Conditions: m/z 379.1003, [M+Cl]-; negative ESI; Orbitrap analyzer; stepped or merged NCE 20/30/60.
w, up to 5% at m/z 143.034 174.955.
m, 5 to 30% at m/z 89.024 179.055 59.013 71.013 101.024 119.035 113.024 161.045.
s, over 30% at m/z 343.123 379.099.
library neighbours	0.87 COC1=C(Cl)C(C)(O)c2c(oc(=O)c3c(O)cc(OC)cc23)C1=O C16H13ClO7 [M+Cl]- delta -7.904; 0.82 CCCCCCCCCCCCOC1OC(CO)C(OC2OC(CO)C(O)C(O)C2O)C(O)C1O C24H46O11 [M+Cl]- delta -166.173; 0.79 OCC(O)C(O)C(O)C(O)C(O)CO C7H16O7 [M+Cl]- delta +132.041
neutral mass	344.1319
candidate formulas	C15H14F2N8 (-0.1 ppm), C12H24O11 (-2.8 ppm), C15H27Cl2FO3 (-3.6 ppm); 33 CHNOPSFCl formulas within 5 ppm
formula	C12H24O11
fragments	343.123 C12H23O11-, 179.055 C6H11O6-, 119.035 C4H7O4-, 113.024 C5H5O3-, 101.024 C4H5O3-, 89.024 C3H5O3-, 71.013 C3H3O2-, 59.013 C2H3O2-
diagnostic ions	113.024 = hexuronic-acid or hexose ring fragment; 59.013 = acetate or sugar cross-ring ion
np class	Carbohydrates / Saccharides / Disaccharides
smiles	OCC(O)C(O)C(OC1OC(CO)C(O)C(O)C1O)C(O)CO
